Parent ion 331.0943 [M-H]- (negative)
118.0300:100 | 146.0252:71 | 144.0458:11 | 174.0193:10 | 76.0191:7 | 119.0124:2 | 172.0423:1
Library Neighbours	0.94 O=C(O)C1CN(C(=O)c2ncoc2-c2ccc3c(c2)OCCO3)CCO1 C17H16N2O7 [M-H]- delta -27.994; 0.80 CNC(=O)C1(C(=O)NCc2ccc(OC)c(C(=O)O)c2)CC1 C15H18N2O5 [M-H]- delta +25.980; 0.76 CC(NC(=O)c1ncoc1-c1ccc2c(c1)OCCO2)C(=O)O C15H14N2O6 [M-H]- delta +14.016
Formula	C16H16N2O6
Fragments	174.0193 C9H4NO3-; 146.0252 C8H4NO2-; 144.0458 C9H6NO-
Groups	carboxylic acid, amide, benzene ring
Smiles	CN(CCC(=O)O)C(=O)c1ncoc1-c1ccc2c(c1)OCCO2
Instrument	Bruker timsTOF Pro 2
Collision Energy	60 eV
Ccs	172.4
